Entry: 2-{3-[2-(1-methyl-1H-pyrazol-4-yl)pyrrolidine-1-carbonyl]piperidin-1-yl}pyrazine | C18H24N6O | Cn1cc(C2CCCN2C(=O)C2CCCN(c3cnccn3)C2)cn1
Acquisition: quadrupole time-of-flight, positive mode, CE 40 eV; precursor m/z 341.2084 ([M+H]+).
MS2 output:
{"mass_to_charge": [94.0654,108.0559,122.0712,134.0716,135.0921,162.1032,172.0875,190.0979], "intensity": [0.05,0.17,0.04,0.15,0.11,1.00,0.04,0.26], "assignment": ["C6H8N+","C5H6N3+","C6H8N3+","C7H8N3+","C8H11N2+","C9H12N3+","C10H10N3+","C10H12N3O+"]}
